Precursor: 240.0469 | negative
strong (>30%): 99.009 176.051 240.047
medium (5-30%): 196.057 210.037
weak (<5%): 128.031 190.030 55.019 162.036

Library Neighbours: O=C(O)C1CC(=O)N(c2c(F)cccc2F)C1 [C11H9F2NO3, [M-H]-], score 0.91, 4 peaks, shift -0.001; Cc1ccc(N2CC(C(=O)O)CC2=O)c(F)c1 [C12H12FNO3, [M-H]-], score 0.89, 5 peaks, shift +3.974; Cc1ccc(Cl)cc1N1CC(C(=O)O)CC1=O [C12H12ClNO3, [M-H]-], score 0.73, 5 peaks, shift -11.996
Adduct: [M-H]-
Candidate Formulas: C7H16NO4PS (+1.7 ppm), C7H8FN7S (-1.7 ppm), C8H14Cl2FN3 (-2.9 ppm), C11H9F2NO3 (-3.6 ppm), C9H9ClFN5 (+4.7 ppm); 11 CHNOPSFCl formulas within 5 ppm
Formula: C11H9F2NO3
Fragments: 210.037 C10H6F2NO2-, 196.057 C10H8F2NO-, 176.051 C10H7FNO-, 128.031 C6H4F2N-, 99.009 C4H3O3-
Groups: carboxylic acid; lactam; benzene ring; aryl fluoride
Smiles: O=C(O)C1CC(=O)N(c2ccc(F)cc2F)C1
Instrument: Orbitrap ID-X
Collision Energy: NCE 20
